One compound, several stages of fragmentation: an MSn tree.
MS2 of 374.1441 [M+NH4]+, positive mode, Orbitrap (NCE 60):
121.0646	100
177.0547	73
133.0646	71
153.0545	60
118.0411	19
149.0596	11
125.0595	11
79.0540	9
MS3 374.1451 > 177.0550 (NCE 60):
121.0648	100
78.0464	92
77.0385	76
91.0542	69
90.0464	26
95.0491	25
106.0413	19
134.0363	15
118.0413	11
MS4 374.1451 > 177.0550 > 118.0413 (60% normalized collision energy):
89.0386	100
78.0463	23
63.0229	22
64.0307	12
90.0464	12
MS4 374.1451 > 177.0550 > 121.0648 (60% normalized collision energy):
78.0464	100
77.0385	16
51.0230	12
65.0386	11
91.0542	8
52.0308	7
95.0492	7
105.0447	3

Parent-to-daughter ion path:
C16H24NO9+ -(C6H15NO6)-> C10H9O3+ -(C2H3O2)-> C8H6O+
C16H24NO9+ -(C6H15NO6)-> C10H9O3+ -(C2O2)-> C8H9O+
FORMULA: C16H20O9
CLASS: Organic oxygen compounds > Organooxygen compounds > Carbohydrates and carbohydrate conjugates
SMILES: COc1ccc(C=CC(=O)O)c(OC2OC(CO)C(O)C(O)C2O)c1
MAIN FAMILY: Asteraceae
